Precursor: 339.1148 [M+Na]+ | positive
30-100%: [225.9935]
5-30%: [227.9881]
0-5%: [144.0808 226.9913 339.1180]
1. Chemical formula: C17H20N2O2S
2. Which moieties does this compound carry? amide; pyridine; piperidine; thiophene
3. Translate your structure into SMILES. CCC1CCCCN1C(=O)c1ccc(-c2cccs2)[nH]c1=O
4. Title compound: 3-(2-ethylpiperidine-1-carbonyl)-6-(thiophen-2-yl)-1,2-dihydropyridin-2-one
5. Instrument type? Bruker timsTOF Pro 2
6. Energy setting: 40 eV
7. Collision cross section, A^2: 186.3
